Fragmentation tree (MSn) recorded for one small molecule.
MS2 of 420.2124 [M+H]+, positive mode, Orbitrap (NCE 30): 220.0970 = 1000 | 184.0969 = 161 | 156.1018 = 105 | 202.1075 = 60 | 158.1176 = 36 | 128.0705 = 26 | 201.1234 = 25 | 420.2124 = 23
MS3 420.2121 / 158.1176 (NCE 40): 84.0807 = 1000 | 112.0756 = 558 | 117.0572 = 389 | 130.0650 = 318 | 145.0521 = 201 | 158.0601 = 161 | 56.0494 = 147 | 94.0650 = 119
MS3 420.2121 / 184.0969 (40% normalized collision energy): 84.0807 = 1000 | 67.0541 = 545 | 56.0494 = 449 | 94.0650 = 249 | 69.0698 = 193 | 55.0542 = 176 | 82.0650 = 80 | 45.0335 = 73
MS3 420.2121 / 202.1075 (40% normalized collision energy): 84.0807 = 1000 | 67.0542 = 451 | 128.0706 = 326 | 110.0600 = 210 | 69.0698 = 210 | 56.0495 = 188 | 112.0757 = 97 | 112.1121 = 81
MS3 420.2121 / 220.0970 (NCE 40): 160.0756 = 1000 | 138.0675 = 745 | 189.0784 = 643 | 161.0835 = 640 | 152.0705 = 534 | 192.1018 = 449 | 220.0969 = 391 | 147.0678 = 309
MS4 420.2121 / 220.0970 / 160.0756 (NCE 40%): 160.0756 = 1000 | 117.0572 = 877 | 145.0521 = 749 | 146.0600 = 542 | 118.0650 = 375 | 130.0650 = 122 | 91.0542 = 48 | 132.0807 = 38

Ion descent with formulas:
C21H30N3O6+, minus C13H14N2O4 gives C8H16NO2+
C21H30N3O6+, minus C12H16N2O3 gives C9H14NO3+
C21H30N3O6+, minus C9H16N2O3 gives C12H14NO3+, minus C2H4O2 gives C10H10NO+
Q: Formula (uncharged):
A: C21H29N3O6
Q: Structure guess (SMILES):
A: CCOC(=O)C1CCN(C(=O)NC2CC(=O)N(c3ccc(OC)c(OC)c3)C2)CC1
